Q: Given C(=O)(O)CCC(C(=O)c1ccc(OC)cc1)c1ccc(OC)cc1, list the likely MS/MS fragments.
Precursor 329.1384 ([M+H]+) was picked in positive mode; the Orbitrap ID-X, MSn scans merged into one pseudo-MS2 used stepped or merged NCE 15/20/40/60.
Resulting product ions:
'135.0438' '40'
'175.0754' '14'
'191.0855' '9'
'207.0805' '23'
'218.0727' '12'
'219.0805' '9'
'234.1040' '11'
'235.0754' '10'
'250.0988' '53'
'265.1221' '100'
'283.1328' '17'
'311.1275' '36'
